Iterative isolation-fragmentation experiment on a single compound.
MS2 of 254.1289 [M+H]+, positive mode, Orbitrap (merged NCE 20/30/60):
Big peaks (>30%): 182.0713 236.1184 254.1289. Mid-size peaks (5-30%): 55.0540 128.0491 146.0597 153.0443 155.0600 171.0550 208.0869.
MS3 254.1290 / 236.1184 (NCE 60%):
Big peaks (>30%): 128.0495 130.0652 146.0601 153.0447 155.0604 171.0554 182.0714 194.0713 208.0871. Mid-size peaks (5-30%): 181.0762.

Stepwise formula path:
C15H16N3O+, minus H2O gives C15H14N3+
Q: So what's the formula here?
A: C15H15N3O
Q: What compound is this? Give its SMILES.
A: N#Cc1cc2ccccc2nc1N1CCC(O)CC1
